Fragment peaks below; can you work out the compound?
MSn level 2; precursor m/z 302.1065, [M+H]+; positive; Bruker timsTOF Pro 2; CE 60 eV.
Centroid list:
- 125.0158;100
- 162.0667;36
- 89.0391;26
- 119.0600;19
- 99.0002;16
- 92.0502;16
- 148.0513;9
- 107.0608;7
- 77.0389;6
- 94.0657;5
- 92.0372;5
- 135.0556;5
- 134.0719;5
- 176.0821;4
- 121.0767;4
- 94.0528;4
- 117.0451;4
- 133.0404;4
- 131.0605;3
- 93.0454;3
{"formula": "C16H16ClN3O", "groups": "amide, benzene ring, pyrimidine, aryl chloride", "smiles": "CN(Cc1ccccc1Cl)C(=O)c1cncnc1C1CC1", "name": "N-[(2-chlorophenyl)methyl]-4-cyclopropyl-N-methylpyrimidine-5-carboxamide"}
